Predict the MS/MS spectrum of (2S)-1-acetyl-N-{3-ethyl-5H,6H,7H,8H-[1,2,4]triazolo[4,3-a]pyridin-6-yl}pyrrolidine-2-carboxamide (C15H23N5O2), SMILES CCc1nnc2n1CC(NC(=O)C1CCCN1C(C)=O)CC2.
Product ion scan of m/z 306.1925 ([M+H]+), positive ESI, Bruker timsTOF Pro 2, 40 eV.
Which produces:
(306.194, 13) (C15H24N5O2+)
(264.183, 7) (C13H22N5O+)
(209.140, 3) (C10H17N4O+)
(195.125, 69) (C9H15N4O+)
(177.115, 3) (C9H13N4+)
(168.117, 10)
(167.130, 20) (C8H15N4+)
(150.103, 65) (C8H12N3+)
(140.071, 4) (C7H10NO2+)
(124.088, 4) (C6H10N3+)
(112.077, 84) (C6H10NO+)
(70.067, 100) (C4H8N+)
Ion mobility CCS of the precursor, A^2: 168.4
